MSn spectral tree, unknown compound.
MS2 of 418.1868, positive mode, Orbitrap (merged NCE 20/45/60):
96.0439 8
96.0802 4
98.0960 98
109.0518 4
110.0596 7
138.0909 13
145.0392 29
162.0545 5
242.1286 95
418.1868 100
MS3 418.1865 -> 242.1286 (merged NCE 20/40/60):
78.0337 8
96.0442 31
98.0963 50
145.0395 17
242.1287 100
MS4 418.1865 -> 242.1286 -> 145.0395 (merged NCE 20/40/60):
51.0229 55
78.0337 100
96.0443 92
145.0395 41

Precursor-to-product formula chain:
C23H24N5O3+ -(C9H8N2O2)-> C14H16N3O+ -(C6H11N)-> C8H5N2O+
Adduct: [M+H]+. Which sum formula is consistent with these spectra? C23H23N5O3. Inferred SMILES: COc1ccc2c(=O)n(CC3CCN(c4cc(=O)n5ccccc5n4)CC3)cnc2c1.
